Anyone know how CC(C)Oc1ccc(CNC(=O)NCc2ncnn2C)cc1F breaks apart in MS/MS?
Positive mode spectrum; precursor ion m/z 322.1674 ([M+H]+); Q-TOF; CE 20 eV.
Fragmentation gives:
84.0560|0.06 <C3H6N3+> / 96.0560|0.08 <C4H6N3+> / 113.0827|0.91 <C4H9N4+> / 125.0403|1.00 <C7H6FO+> / 139.0620|0.17 <C5H7N4O+>
167.0876|0.13 <C10H12FO+> / 322.1667|0.03 <C15H21FN5O2+>
